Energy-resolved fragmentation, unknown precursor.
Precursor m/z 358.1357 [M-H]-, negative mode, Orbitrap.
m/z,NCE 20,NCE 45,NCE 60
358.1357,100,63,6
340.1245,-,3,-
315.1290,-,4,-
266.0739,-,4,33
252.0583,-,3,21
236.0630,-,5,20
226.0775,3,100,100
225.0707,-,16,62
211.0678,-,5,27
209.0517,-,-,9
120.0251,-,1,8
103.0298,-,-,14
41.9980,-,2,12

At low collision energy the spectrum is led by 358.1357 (C22H17FN3O-); at high energy, 226.0775 (C13H9FN3-) takes over.
- Interpreted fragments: 266.0739 C15H9FN3O-, 252.0583 C14H7FN3O-, 236.0630 C14H7FN3-, 226.0775 C13H9FN3-, 211.0678 C13H8FN2-, 41.9980 CNO-
- Deduce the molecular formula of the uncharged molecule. C22H18FN3O
- What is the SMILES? C(CC(=O)Nc1c(-c2ccc(F)cc2)nc2ccccn12)c1ccccc1
- Known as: N-[2-(4-fluorophenyl)imidazo[1,2-a]pyridin-3-yl]-3-phenylpropanamide
